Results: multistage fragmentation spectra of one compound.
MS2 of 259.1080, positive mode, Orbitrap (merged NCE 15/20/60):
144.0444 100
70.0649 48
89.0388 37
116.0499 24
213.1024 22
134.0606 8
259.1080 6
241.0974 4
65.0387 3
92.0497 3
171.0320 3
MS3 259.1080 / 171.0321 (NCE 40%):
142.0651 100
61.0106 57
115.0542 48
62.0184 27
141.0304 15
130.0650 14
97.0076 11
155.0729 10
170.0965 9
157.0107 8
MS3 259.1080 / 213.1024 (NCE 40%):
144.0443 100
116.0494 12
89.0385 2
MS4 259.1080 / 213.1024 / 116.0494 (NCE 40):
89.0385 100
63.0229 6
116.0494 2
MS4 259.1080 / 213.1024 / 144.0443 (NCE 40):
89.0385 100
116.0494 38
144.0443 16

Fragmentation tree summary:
C14H15N2O3+, minus CH2O2 gives C13H13N2O+, minus C5H7NO gives C8H6N+
C14H15N2O3+, minus CH2O2 gives C13H13N2O+, minus C4H7N gives C9H6NO+
Adduct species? [M+H]+. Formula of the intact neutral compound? C14H14N2O3. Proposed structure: O=C(NC1(C(=O)O)CCC1)c1cc2ccccc2[nH]1.
